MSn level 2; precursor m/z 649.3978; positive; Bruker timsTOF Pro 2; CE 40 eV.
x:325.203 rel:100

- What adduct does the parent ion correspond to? [2M+H]+
- Which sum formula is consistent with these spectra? C19H24N4O
